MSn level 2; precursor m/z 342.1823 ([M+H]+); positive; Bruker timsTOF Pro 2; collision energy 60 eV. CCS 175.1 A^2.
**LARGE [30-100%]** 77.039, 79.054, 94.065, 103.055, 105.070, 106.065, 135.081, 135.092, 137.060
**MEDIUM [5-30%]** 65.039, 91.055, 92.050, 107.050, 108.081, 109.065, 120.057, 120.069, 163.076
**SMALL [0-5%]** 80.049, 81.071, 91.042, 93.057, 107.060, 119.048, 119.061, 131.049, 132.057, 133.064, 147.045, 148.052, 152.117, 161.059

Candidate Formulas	C19H23N3O3 (+3.2 ppm), C9H21F6N7 (-3.6 ppm), C14H29FNO5P (-5.0 ppm), C24H23NO (-8.6 ppm), C13H28ClN3O5 (+9.6 ppm); 40 CHNOPSFCl formulas within 10 ppm
Formula	C19H23N3O3
Fragments	137.060 C8H9O2+, 135.092 C8H11N2+, 135.081 C9H11O+, 106.065 C7H8N+, 105.070 C8H9+, 103.055 C8H7+, 94.065 C6H8N+, 77.039 C6H5+
Smiles	COc1ccc2c(c1)OCC(C(=O)NCc1cccc(N(C)C)n1)C2
